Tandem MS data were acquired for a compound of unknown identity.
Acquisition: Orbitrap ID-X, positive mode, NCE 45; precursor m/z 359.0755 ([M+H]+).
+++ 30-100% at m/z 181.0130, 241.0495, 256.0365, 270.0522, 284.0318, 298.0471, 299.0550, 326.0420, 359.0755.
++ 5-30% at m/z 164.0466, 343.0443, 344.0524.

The [M+H]+ assignment implies a neutral mass of 359.0755 - 1.0073 = 358.0682 Da.
72 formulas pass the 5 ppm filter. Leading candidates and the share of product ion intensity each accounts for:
C13H15ClN4O6 +0.6 ppm, 100%
C10H15F5O8 -1.4 ppm, 90%
C18H14O8 -1.8 ppm, 100%
C14H10F4N4O3 -1.9 ppm, 94%
Tie-break: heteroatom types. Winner C18H14O8 (-1.8 ppm, RDBE 12); runner-up C13H15ClN4O6 needs more element kinds.
Peak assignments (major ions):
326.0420 C17H10O7+, loss of CH5O
299.0550 C16H11O6+, loss of C2H4O2
298.0471 C16H10O6+, loss of C2H5O2
284.0318 C15H8O6+, loss of C3H7O2
270.0522 C15H10O5+, loss of C3H5O3
Fragment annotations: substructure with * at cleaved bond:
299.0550 *c1cc(-c2coc3cc4c(c(O)c3c2=O)OCO4)cc(O)c1*
298.0471 *c1cc(-c2coc3cc4c(c(O)c3c2=O)OCO4)cc(O)c1*
Identified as Dichotomitin (C18H14O8); SMILES: COc1cc(-c2coc3cc4c(c(O)c3c2=O)OCO4)cc(O)c1OC
Classification: Phenylpropanoids and polyketides > Isoflavonoids
What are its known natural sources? Iris potaninii, Iris domestica
